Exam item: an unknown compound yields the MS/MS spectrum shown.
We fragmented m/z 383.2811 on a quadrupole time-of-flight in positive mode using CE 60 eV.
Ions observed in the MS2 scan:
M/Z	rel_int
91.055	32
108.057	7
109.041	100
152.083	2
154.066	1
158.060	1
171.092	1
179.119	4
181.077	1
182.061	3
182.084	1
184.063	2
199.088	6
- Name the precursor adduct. [M+H]+
- Determine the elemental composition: C23H34N4O
- What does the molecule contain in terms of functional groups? amide, tertiary amine, benzene ring, pyrazole
- Annotation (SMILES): CCC(CC)n1nc(C(=O)N2CCN(Cc3ccccc3)CC(C)C2)cc1C
